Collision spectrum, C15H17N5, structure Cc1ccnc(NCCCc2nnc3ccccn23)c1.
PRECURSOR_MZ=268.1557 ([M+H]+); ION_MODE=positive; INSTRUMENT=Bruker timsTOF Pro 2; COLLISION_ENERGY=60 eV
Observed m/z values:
93.045 999 C5H5N2+
132.056 619 C7H6N3+
160.088 500 C9H10N3+
78.035 363 C5H4N+
93.058 254 C6H7N+
92.050 169 C6H6N+
121.077 135 C7H9N2+
133.065 112 C7H7N3+
